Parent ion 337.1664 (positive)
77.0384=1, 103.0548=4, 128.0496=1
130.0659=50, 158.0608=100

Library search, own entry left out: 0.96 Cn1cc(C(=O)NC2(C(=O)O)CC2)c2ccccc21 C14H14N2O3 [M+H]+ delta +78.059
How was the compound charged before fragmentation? [M+H]+
Neutral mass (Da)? 336.1586
Formula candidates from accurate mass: C19H20N4O2 (+1.5 ppm), C16H21FN4O3 (-1.9 ppm), C16H30ClO3P (-8.9 ppm); 44 CHNOPSFCl formulas within 10 ppm
Molecular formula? C19H20N4O2
Which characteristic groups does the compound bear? amide; benzene ring; indole; pyrrolidine
Elucidated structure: Cn1ccc2c(C(=O)N3CCCC3c3noc(C4CC4)n3)cccc21
Instrument: Bruker timsTOF Pro 2
Collision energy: 40 eV
Collision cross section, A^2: 180.3
